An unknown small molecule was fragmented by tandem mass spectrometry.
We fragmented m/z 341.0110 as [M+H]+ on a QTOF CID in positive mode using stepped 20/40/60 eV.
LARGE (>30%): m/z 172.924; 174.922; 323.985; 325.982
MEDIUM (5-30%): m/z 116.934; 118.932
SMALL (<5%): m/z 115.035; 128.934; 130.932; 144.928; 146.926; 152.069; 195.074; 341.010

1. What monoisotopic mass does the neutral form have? 340.0034
2. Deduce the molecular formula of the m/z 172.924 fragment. C5H2BrO2+
3. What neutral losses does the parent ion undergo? H3N (ammonia) to 323.985
4. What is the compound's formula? C11H12BrF3N2O2
5. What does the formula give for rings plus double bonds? 5
6. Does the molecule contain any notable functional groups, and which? amide; primary amine; piperidine; furan; trifluoromethyl; aryl bromide
7. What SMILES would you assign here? C1CC(C(F)(F)F)N(C(=O)c2occc2Br)CC1N
